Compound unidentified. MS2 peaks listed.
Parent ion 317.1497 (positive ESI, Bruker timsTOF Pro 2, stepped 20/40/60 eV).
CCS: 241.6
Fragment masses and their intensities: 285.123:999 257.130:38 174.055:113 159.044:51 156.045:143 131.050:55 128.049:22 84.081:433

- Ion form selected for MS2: [M+H]+
- Detected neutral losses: CH4O (methanol) to 285.123
- Formula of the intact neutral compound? C17H20N2O4
- Propose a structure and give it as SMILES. COCc1c(C(=O)NC2CCCCNC2=O)oc2ccccc12
